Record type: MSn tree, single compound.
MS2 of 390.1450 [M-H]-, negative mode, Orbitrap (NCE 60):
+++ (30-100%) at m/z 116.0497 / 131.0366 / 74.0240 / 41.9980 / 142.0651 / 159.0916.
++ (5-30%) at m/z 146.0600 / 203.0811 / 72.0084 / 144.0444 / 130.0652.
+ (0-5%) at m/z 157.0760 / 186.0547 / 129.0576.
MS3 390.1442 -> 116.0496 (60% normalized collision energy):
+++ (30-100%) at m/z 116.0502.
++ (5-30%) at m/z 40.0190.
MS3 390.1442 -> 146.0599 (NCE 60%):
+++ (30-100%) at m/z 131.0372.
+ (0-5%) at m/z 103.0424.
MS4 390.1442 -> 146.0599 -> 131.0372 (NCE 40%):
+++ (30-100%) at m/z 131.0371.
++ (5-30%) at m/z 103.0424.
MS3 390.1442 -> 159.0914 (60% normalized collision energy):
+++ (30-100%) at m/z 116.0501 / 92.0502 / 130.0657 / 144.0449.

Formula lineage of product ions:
C22H20N3O4- -(C14H14N2O4)-> C8H6N-
{"formula": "C22H21N3O4", "smiles": "COc1ccc2c(ccn2CC(=O)NC(Cc2c[nH]c3ccccc23)C(=O)O)c1"}
